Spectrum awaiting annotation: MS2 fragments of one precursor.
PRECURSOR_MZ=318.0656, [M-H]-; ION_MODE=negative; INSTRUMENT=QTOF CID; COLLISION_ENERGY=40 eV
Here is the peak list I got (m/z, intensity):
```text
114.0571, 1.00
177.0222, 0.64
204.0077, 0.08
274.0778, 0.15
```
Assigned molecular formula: C15H14ClN3O3. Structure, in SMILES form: O=C(O)C1CCN(C(=O)c2c[nH]nc2-c2cccc(Cl)c2)C1.
